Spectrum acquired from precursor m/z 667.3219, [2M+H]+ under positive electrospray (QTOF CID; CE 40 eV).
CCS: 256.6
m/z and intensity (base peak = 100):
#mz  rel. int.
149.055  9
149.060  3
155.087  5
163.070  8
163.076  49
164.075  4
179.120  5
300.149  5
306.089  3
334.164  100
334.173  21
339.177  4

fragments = 334.164 C18H24NO5+, 163.076 C10H11O2+, 149.060 C9H9O2+
formula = C18H23NO5
smiles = COc1c(C)cc(C(=O)N2CC3COCCC3(C(=O)O)C2)cc1C
